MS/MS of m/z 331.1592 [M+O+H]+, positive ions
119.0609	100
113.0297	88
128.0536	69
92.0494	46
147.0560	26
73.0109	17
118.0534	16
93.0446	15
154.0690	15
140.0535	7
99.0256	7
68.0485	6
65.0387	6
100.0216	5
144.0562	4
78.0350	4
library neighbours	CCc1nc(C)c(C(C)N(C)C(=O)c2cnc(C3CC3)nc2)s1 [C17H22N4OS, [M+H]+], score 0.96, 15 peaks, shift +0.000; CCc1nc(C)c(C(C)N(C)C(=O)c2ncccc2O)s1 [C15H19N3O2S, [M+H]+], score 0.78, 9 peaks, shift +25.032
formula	C14H20F2N4O2
fragments	119.0609 C7H7N2+; 93.0446 C5H5N2+; 92.0494 C6H6N+
groups	amide; primary amine; pyridine; piperidine
smiles	FC(F)Oc1ccc(N2CCCC(C(=O)NCCN)C2)nc1
instrument	Bruker timsTOF Pro 2
collision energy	60 eV
ccs	187.9
